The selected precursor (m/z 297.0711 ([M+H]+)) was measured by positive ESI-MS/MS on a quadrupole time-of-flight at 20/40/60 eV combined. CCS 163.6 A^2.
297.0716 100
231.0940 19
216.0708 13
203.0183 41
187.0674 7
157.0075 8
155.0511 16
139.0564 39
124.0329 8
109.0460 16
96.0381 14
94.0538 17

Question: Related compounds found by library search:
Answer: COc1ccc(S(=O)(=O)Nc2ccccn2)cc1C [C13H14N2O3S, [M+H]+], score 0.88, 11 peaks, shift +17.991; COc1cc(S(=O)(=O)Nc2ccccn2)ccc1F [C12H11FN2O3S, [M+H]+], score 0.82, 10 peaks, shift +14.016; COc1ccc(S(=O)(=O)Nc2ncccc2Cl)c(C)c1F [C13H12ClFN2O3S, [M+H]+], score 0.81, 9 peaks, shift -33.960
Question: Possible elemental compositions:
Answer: C9H16ClF3O5 (0.0 ppm), C13H13FN2O3S (+2.5 ppm), C11H18FO4PS (-3.1 ppm), C11H15F2O5P (+4.4 ppm), C13H16ClF3S (+8.4 ppm); 60 CHNOPSFCl formulas within 10 ppm
Question: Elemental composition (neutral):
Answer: C13H13FN2O3S
Question: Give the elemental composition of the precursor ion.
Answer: C13H14FN2O3S+
Question: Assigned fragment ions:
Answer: 203.0183 C8H8FO3S+, 139.0564 C8H8FO+, 124.0329 C7H5FO+, 109.0460 C7H6F+, 96.0381 C6H5F+
Question: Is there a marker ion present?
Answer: 109.0460 = fluorobenzyl
Question: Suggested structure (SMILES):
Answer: COc1ccc(S(=O)(=O)Nc2ccccn2)c(C)c1F
Question: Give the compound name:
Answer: 3-fluoro-4-methoxy-2-methyl-N-(pyridin-2-yl)benzene-1-sulfonamide
